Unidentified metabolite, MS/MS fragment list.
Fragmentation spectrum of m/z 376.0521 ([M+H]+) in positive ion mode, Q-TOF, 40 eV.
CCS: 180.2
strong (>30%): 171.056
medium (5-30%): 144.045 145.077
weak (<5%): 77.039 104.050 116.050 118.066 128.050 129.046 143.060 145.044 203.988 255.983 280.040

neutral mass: 375.0444
precursor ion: C17H15ClN3O3S+
fragments: 171.056 C10H7N2O+, 145.077 C9H9N2+
formula: C17H14ClN3O3S
rdbe: 12
groups: amide; benzene ring; pyrazole; aryl chloride
smiles: CS(=O)(=O)c1cc(NC(=O)c2cnn(-c3ccccc3)c2)ccc1Cl
